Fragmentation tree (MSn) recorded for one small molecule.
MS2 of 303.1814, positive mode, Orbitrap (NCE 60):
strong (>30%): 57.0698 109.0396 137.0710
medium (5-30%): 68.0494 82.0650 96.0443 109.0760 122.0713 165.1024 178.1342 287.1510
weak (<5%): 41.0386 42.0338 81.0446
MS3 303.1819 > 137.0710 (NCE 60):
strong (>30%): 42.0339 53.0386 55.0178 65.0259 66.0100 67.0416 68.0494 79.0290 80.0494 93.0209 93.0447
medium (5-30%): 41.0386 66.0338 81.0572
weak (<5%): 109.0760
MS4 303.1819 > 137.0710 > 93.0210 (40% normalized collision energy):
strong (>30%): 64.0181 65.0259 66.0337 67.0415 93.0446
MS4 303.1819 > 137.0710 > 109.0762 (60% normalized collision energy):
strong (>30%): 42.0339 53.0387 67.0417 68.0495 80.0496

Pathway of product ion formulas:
C16H23N4O2+ -(C9H14N2O)-> C7H9N2O+ -(C2H6N)-> C5H3NO+
C16H23N4O2+ -(C9H14N2O)-> C7H9N2O+ -(CO)-> C6H9N2+
Q: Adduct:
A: [M+H]+
Q: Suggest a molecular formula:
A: C16H22N4O2
Q: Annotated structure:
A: COc1ccc(N(C)C(=O)c2cc(C(C)(C)C)nn2C)cn1
